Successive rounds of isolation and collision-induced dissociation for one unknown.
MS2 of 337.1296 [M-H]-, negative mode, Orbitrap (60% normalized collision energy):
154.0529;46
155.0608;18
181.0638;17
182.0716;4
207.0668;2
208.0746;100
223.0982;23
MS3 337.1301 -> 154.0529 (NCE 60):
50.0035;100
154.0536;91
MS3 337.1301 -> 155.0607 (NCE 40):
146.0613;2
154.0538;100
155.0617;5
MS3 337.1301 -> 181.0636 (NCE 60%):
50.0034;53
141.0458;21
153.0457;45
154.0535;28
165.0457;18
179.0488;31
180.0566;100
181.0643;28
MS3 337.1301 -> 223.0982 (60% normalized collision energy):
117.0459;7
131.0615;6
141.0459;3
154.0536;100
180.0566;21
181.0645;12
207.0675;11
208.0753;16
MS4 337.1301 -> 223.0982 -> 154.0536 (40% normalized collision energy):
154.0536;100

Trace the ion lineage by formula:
C18H17N4O3- -(C5H6O3)-> C13H11N4-
Which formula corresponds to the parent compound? C18H18N4O3. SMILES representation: C1CC(O)(C(=O)Nc2cnc3c(c2)c(C)nn3-c2ccccc2)CO1.
